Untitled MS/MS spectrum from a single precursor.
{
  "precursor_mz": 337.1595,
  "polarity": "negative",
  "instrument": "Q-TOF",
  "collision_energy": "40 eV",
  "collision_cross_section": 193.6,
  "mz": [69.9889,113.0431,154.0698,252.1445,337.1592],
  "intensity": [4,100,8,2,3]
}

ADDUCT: [M-H]-
FORMULA: C17H26N2O3S
SMILES: Cc1nc(CC(C)C)c(C(=O)N2CCC(CCC(=O)O)CC2)s1
